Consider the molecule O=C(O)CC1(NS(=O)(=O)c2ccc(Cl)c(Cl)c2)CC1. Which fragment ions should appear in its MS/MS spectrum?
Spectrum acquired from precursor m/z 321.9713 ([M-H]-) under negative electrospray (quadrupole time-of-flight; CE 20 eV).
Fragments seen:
158.9778; 100 | 277.9817; 34 (C10H10Cl2NO2S-) | 214.0193; 8 | 248.9424; 4
